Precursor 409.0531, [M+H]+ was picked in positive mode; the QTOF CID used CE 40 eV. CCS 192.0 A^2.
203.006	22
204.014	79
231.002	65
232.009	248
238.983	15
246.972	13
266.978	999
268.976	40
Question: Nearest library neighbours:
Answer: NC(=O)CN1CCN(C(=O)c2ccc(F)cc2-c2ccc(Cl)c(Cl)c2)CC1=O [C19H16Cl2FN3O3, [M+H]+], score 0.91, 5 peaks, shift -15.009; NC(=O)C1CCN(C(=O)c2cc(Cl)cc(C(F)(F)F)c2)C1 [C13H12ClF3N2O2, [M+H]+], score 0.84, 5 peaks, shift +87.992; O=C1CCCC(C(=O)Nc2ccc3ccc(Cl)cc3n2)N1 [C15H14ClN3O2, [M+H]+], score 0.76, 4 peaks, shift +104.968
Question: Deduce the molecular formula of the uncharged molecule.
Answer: C19H15Cl2FN2O3
Question: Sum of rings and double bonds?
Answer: 12
Question: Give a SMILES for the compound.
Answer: O=C(NCCN1C(=O)CCC1=O)c1ccc(F)cc1-c1ccc(Cl)c(Cl)c1
